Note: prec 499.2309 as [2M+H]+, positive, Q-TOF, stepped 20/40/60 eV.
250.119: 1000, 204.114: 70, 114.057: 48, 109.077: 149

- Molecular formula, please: C12H15N3O3
- Detected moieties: carboxylic acid, amide, secondary amine, pyridine, pyrrolidine
- Report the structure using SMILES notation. Cc1cncc(NC(=O)C2CCC(C(=O)O)N2)c1
